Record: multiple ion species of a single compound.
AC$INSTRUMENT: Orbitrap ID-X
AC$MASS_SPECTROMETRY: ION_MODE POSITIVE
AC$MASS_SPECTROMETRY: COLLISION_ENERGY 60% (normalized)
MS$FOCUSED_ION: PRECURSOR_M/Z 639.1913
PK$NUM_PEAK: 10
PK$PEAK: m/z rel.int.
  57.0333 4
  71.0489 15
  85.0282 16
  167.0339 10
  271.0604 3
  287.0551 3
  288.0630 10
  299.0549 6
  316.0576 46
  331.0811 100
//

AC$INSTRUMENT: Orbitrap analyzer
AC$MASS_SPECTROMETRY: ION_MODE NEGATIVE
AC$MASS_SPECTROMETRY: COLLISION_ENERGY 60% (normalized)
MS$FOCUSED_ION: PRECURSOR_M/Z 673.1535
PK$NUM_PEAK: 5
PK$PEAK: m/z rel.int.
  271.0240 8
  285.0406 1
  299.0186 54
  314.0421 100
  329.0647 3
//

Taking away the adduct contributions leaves 638.1840 from 639.1913 as [M+H]+; 638.1841 from 673.1535 as [M+Cl]-.
Formula	C29H34O16
Fragments	from the [M+H]+ precursor, 331.0811 C17H15O7+, 316.0576 C16H12O7+, 288.0630 C15H12O6+, 85.0282 C4H5O2+, 71.0489 C4H7O+
Np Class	Shikimates and Phenylpropanoids > Flavonoids
Smiles	COc1cc(O)c2c(=O)c(OC3OC(COC4OC(C)C(O)C(O)C4O)C(O)C(O)C3O)c(-c3ccc(OC)c(O)c3)oc2c1
Name	Ombuoside
Reported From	Gynostemma pentaphyllum
